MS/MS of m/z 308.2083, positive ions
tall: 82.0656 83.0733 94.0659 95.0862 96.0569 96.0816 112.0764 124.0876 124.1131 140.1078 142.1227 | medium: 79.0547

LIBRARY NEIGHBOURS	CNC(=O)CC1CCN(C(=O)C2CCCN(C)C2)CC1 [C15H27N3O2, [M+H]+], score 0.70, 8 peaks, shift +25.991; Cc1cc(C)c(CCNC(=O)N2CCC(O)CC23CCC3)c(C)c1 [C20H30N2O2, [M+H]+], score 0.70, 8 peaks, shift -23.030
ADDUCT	[M+H]+
FORMULA	C15H25N5O2
FRAGMENTS	124.1131 C8H14N+; 124.0876 C6H10N3+; 96.0816 C6H10N+; 96.0569 C4H6N3+; 82.0656 C5H8N+
SMILES	CCn1nc(C)c(CNC(=O)N2CCCC2C2CCCO2)n1
INSTRUMENT	Bruker timsTOF Pro 2
COLLISION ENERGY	60 eV
CCS	173.4
